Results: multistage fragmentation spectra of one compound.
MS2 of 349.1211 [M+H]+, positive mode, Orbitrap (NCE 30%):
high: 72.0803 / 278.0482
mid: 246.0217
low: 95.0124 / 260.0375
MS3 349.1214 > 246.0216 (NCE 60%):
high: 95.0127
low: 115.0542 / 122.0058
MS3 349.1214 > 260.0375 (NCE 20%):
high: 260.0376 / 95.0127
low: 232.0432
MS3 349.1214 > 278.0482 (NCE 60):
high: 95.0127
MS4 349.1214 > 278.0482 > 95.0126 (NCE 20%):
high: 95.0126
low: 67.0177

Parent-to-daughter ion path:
C17H21N2O4S+ -(C5H13NO)-> C12H8NO3S+
C17H21N2O4S+ -(C4H11NO)-> C13H10NO3S+
C17H21N2O4S+ -(C4H9N)-> C13H12NO4S+ -(C8H9NO2S)-> C5H3O2+
{"formula": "C17H20N2O4S", "smiles": "COC(=O)c1c(NC(=O)c2ccco2)sc2c1CCN(C(C)C)C2"}
